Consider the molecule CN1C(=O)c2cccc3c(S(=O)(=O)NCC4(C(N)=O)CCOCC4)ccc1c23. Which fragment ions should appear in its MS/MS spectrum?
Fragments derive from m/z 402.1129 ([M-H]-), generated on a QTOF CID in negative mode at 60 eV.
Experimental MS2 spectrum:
110.061	4	C6H8NO-
126.056	5	C6H8NO2-
128.071	5	C6H10NO2-
182.059	100
183.038	4
197.072	4
198.056	4
246.025	6	C12H8NO3S-
Collision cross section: 193.2
